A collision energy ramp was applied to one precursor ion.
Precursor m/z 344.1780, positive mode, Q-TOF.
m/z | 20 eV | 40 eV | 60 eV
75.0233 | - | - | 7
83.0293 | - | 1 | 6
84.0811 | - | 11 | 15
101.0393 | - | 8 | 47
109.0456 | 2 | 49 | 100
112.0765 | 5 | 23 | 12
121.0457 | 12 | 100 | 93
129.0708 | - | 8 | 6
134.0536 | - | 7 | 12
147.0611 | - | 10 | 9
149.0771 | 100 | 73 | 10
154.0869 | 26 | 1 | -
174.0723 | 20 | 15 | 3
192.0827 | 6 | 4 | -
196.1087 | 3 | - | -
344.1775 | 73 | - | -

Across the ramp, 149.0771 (C10H10F+) is the base peak at the low end and 109.0456 (C7H6F+) at the high end.
{"adduct": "[M+H]+", "fragments": "149.0771 C10H10F+, 147.0611 C10H8F+, 134.0536 C9H7F+, 121.0457 C8H6F+, 112.0765 C6H10NO+, 109.0456 C7H6F+, 84.0811 C5H10N+", "formula": "C19H22FN3O2", "smiles": "CC(=O)N1CCCC(c2nc(C3(c4ccc(F)cc4)CCC3)no2)C1"}
